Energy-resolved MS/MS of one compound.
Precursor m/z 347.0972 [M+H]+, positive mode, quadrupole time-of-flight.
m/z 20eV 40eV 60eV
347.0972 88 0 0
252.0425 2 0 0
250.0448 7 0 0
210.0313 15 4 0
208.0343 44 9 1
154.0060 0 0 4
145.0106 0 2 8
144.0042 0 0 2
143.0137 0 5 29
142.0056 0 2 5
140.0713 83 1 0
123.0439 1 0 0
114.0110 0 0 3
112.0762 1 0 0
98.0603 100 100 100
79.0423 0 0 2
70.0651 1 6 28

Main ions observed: 208.0343 C8H9ClF2NO+, 98.0603 C5H8NO+, 70.0651 C4H8N+. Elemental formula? C15H17ClF2N2O3. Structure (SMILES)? O=C(CC1CCCC(=O)N1)Nc1cccc(Cl)c1OCC(F)F.
